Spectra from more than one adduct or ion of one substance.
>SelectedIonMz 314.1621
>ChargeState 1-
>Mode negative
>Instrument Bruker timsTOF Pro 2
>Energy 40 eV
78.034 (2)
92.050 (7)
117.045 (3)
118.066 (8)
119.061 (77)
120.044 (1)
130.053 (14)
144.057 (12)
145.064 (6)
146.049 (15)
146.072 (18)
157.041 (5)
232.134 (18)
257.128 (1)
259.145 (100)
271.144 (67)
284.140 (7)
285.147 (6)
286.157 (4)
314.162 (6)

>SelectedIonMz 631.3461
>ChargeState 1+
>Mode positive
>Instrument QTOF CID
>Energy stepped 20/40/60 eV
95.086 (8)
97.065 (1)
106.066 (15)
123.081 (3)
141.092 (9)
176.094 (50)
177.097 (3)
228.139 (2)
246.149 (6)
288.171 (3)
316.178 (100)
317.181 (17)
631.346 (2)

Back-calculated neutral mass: 315.1694 from 314.1621 as [M-H]-; 315.1694 from 631.3461 as [2M+H]+.
{"formula": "C16H21N5O2", "fragments": "from the [2M+H]+ precursor, 316.178 C16H22N5O2+, 176.094 C8H10N5+, 141.092 C8H13O2+, 106.066 C7H8N+, 95.086 C7H11+", "smiles": "C(CC1CCOCC1)C(=O)Nc1ccc(Cc2nnn[nH]2)cc1"}
